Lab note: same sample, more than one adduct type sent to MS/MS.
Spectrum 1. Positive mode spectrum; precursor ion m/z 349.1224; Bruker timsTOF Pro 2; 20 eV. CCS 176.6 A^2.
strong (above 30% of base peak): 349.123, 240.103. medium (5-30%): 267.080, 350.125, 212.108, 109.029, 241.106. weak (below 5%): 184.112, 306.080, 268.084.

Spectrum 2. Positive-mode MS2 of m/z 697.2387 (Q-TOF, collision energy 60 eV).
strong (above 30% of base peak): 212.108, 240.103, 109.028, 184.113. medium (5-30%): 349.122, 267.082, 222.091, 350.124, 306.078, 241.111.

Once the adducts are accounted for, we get 348.1151 from 349.1224 as [M+H]+; 348.1157 from 697.2387 as [2M+H]+.
Empirical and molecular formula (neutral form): C17H20N2O4S. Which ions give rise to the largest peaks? from the [M+H]+ precursor, 267.080 C12H15N2O3S+, 240.103 C15H14NO2+, 212.108 C14H14NO+, 184.112 C13H14N+, 109.029 C6H5O2+. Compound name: N,N-dimethyl-1-(2-methylfuran-3-carbonyl)-1,2,3,4-tetrahydroquinoline-7-sulfonamide. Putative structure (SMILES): Cc1occc1C(=O)N1CCCc2ccc(S(=O)(=O)N(C)C)cc21.
